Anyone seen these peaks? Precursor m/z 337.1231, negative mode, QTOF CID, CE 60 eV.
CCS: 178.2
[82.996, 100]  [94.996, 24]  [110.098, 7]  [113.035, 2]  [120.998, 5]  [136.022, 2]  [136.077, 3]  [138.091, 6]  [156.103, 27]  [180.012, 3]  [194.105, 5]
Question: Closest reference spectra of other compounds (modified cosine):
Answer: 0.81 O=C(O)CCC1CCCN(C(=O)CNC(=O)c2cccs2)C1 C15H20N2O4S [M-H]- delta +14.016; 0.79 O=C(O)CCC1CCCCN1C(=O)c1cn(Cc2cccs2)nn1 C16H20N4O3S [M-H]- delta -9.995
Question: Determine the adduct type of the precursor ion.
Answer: [M-H]-
Question: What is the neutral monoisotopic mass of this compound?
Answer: 338.1300
Question: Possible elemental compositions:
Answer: C16H22N2O4S (+1.0 ppm), C10H23N6O3PS (+4.1 ppm), C16H25ClF2OS (+6.2 ppm); 66 CHNOPSFCl formulas within 10 ppm
Question: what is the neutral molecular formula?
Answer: C16H22N2O4S
Question: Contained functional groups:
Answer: carboxylic acid, amide, piperidine, thiophene
Question: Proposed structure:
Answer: CC(NC(=O)c1cccs1)C(=O)N1CCCCC1CCC(=O)O
Question: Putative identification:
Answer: 3-(1-{2-[(thiophen-2-yl)formamido]propanoyl}piperidin-2-yl)propanoic acid
